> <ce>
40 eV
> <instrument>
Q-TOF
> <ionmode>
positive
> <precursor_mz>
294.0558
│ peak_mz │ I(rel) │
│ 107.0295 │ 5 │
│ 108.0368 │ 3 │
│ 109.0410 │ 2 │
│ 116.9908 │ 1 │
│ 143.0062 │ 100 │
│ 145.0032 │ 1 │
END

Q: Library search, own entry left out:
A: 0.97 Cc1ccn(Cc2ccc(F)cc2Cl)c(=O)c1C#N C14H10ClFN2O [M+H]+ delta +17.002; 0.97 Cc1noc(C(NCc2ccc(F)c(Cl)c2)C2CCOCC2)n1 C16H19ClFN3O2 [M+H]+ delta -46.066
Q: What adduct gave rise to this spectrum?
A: [M+H]+
Q: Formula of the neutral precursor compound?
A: C12H9ClFN5O
Q: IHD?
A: 10
Q: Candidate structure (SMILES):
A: Cn1ncc2c(=O)n(Cc3c(F)cccc3Cl)nnc21
Q: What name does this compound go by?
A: 3-[(2-chloro-6-fluorophenyl)methyl]-7-methyl-3H,4H,7H-pyrazolo[3,4-d][1,2,3]triazin-4-one
